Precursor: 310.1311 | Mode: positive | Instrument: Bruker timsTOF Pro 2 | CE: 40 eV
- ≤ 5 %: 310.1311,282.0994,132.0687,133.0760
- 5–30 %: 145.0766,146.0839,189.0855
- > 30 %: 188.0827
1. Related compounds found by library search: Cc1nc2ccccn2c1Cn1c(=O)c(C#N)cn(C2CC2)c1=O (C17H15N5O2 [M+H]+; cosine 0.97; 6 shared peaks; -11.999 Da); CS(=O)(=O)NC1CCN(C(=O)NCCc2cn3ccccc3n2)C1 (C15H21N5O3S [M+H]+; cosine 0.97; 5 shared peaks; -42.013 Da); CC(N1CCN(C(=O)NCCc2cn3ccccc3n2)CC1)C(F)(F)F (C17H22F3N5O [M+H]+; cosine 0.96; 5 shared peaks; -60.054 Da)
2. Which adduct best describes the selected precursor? [M+H]+
3. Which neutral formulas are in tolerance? C16H15N5O2 (+4.0 ppm), C8H16F5N5O2 (+4.6 ppm), C12H21ClFN3O3 (-5.6 ppm), C13H19ClF3N3 (+6.0 ppm); 31 CHNOPSFCl formulas within 10 ppm
4. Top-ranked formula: C16H15N5O2
5. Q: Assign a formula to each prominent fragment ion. 146.0839 C9H10N2+; 145.0766 C9H9N2+
6. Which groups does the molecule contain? nitrile; pyridine; imidazole; pyrimidine
7. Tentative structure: CCn1cc(C#N)c(=O)n(Cc2c(C)nc3ccccn23)c1=O
